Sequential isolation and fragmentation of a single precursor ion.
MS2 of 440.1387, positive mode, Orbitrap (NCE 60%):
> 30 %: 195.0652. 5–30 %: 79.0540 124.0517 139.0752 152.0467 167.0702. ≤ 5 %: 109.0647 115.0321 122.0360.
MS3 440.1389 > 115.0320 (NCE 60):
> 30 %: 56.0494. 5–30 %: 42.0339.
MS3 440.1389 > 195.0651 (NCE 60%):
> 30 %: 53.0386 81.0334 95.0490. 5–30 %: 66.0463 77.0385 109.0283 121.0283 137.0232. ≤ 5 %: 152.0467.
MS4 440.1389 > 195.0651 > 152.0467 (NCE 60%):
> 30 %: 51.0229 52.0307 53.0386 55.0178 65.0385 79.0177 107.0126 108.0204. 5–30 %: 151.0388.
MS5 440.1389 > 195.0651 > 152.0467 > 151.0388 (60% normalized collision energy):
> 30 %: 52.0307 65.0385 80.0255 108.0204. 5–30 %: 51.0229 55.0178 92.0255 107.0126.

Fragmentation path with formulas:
C21H22N5O4S+ -(C11H11N5S)-> C10H11O4+ -(C2H3O)-> C8H8O3+ -(H)-> C8H7O3+
adduct: [M+H]+
formula: C21H21N5O4S
smiles: N(C(=O)c1cc(OC)c(OC)c(OC)c1)c1ccc(-c2nn3c(CC)nnc3s2)cc1
